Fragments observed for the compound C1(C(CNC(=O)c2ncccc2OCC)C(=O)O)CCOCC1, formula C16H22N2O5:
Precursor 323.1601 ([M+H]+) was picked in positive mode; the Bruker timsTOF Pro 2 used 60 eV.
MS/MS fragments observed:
m/z = 77.039, 78.034, 94.029, 94.066, 95.050, 104.050, 122.060, 132.045
height = 23, 48, 10, 18, 25, 50, 100, 6
assignment = C6H5+, C5H4N+, C5H4NO+, C6H8N+, C6H7O+, C7H6N+, C7H8NO+, C8H6NO+
